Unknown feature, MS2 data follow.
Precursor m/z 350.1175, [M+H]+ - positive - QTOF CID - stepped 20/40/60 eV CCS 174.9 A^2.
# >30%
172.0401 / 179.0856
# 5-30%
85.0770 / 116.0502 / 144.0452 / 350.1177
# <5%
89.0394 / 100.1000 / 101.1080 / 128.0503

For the [M+H]+ case the neutral comes to 350.1175 - 1.0073 = 349.1102 Da.
Within 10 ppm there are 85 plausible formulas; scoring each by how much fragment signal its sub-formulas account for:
C14H13F2N7O2 +1.0 ppm, 100%
C16H19N3O4S +1.7 ppm, 100%
C17H15N7S -2.1 ppm, 100%
C19H16ClN5 +2.3 ppm, 100%
C18H21Cl2N3 -2.9 ppm, 100%
Tie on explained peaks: C16H19N3O4S vs C17H15N7S. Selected C16H19N3O4S at +1.7 ppm, RDBE 9.
Breaking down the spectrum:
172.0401 C10H6NO2+, loss of C6H14N2O2S
144.0452 C9H6NO+, loss of C7H14N2O3S
128.0503 C9H6N+, loss of C7H14N2O4S
116.0502 C8H6N+, loss of C8H14N2O4S
101.1080 C5H13N2+, loss of C11H7NO4S
Q: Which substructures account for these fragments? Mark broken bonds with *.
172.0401 *C(=O)c1c[nH]c2ccccc2c1=O
144.0452 *c1c[nH]c2ccccc2c1=O
101.1080 *N1CCN(*)C(C)C1
The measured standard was 3-[(3S)-4-methanesulfonyl-3-methylpiperazine-1-carbonyl]-1,4-dihydroquinolin-4-one (C16H19N3O4S), SMILES CC1CN(C(=O)c2c[nH]c3ccccc3c2=O)CCN1S(C)(=O)=O.
